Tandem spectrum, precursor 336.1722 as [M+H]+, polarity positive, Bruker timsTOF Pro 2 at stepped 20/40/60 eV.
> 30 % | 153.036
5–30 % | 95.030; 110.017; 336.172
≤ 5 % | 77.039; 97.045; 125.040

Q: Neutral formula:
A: C17H22FN3O3
Q: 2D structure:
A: COc1ccc(C(=O)N2CCC3C(C2)NC(=O)N3C(C)C)c(F)c1
